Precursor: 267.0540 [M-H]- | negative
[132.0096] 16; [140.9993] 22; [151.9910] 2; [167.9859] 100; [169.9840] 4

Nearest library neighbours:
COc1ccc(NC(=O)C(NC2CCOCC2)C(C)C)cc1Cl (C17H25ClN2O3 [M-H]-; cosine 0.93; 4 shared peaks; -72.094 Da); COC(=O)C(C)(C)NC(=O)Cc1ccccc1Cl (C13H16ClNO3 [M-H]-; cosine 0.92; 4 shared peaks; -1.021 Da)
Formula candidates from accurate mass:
C11H13N2O4P (-0.1 ppm), C12H13ClN2O3 (-0.7 ppm), C8H14FN2O5P (-4.3 ppm), C11H10F2N4S (+6.9 ppm), C9H12F3N2O2P (+9.1 ppm); 33 CHNOPSFCl formulas within 10 ppm
What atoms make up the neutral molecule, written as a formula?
C12H13ClN2O3
Major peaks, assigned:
167.9859 C7H3ClNO2-, 132.0096 C7H2NO2-
Enter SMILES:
COc1ccc(Cl)cc1NC(=O)C1CCC(=O)N1
Instrument:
Bruker timsTOF Pro 2
Collision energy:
40 eV
CCS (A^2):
159.1
